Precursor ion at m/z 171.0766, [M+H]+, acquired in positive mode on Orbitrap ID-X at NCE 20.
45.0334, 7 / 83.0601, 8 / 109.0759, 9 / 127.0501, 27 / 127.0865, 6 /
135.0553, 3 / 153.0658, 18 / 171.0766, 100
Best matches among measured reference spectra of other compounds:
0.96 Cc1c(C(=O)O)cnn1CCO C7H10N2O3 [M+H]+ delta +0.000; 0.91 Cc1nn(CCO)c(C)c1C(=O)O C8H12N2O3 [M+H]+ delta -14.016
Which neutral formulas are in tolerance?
C7H10N2O3 (+1.1 ppm), C5H12F2N2S (+2.3 ppm)
What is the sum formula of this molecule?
C7H10N2O3
For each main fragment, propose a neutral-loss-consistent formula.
153.0658 C7H9N2O2+; 127.0501 C5H7N2O2+; 109.0759 C6H9N2+
Which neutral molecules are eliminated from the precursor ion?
H2O (water) to 153.0658
What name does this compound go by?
1-(2-hydroxyethyl)-3-methyl-1H-pyrazole-4-carboxylic acid
What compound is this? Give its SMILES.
Cc1nn(CCO)cc1C(=O)O
